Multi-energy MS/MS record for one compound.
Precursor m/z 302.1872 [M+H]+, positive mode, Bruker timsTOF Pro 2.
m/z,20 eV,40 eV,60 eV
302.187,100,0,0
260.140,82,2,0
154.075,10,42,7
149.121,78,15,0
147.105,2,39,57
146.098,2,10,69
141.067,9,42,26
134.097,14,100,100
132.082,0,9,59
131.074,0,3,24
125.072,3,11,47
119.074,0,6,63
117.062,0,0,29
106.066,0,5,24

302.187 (C17H24N3O2+) rules the low-energy spectrum, and 134.097 (C9H12N+) rules the high-energy one.
Question: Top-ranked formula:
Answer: C17H23N3O2
Question: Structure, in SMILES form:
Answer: Cc1cccc(C(C)C)c1NCc1cc(=O)n(C)c(=O)n1C
